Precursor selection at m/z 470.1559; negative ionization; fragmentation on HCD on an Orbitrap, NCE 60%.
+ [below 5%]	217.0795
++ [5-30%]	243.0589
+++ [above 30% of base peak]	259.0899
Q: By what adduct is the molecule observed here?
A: [M+HCOO]-
Q: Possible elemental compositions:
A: C23H24FN3O2S (+0.9 ppm), C10H23F4N9O3S (-0.9 ppm), C16H27ClF2N5O2P (+4.2 ppm); 86 CHNOPSFCl formulas within 5 ppm
Q: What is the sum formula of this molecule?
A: C23H24FN3O2S
Q: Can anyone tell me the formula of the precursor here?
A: C24H25FN3O4S-
Q: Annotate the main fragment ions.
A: 243.0589 C13H11N2OS-; 217.0795 C12H13N2S-
Q: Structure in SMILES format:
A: CCc1c(C#N)c(SCCC(=O)Nc2ccc(F)cc2)nc2c1C(=O)CC(C)(C)C2
